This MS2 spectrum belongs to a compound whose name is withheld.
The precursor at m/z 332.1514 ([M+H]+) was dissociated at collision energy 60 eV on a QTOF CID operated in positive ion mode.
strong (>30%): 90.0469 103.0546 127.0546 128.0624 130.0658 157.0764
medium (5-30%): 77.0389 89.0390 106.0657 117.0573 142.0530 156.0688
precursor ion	C19H18N5O+
diagnostic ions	77.0389 = phenyl
formula	C19H17N5O
groups	amide; aniline nitrogen; benzene ring; pyridine; pyrazole; alkyne
smiles	C#CCNC(=O)c1ccc(NCc2ccc(-n3cccn3)cc2)nc1
